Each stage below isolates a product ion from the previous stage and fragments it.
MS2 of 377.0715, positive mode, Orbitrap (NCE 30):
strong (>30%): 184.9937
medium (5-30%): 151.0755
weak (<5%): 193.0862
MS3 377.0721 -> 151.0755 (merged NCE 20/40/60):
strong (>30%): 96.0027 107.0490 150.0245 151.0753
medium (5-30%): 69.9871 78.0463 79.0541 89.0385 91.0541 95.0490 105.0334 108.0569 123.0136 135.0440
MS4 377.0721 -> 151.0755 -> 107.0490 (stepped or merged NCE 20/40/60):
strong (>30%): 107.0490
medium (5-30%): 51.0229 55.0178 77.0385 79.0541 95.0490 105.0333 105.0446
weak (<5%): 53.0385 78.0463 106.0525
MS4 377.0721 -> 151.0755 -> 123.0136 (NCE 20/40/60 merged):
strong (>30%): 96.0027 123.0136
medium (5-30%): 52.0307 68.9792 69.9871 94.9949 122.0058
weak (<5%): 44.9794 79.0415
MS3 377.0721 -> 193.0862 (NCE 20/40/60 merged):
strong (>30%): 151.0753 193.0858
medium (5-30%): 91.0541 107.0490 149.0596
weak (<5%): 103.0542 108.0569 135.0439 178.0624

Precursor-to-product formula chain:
C18H18ClN2O3S+ -(C9H7ClN2OS)-> C9H11O2+ -(C2H4O)-> C7H7O+
C18H18ClN2O3S+ -(C7H5ClN2S)-> C11H13O3+
{"adduct": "[M+H]+", "formula": "C18H17ClN2O3S", "class": "Methoxybenzenes", "smiles": "c1(OC)cc(CCC(=O)Nc2nc3ccc(Cl)cc3s2)ccc1OC"}
